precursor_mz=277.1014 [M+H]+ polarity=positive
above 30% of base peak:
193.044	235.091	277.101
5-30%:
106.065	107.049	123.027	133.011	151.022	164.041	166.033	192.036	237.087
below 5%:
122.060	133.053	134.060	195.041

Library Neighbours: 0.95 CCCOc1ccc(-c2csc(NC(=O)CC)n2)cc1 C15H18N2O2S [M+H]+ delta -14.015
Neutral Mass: 276.0932
Formula: C14H16N2O2S
Fragments: 235.091 C12H15N2OS+, 193.044 C9H9N2OS+, 192.036 C9H8N2OS+, 164.041 C8H8N2S+, 107.049 C7H7O+
Neutral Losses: C2H2O (ketene) to 235.091
Groups: amide, benzene ring, thiazole
Name: N-[4-(4-propoxyphenyl)-1,3-thiazol-2-yl]acetamide
Smiles: CCCOc1ccc(-c2csc(NC(C)=O)n2)cc1
Instrument: Bruker timsTOF Pro 2
Collision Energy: 20/40/60 eV combined
Ccs: 167.3
